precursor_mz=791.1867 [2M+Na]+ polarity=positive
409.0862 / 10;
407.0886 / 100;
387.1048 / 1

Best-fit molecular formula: C19H17ClN4O3. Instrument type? Bruker timsTOF Pro 2. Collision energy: stepped 20/40/60 eV. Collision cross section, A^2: 263.9.
